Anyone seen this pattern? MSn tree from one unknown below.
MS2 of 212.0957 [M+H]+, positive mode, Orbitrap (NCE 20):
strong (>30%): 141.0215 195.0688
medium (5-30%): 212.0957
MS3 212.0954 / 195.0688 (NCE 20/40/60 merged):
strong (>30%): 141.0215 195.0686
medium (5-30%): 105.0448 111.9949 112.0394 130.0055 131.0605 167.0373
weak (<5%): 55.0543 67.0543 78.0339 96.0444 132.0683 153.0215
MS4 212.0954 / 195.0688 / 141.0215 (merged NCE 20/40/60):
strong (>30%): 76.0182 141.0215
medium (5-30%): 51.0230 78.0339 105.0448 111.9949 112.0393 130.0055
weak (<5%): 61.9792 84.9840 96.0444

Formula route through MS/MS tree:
C10H15ClN3+, minus H3N gives C10H12ClN2+, minus C4H6 gives C6H6ClN2+
Question: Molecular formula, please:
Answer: C10H14ClN3
Question: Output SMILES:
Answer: NC1CCN(c2cccc(Cl)n2)CC1
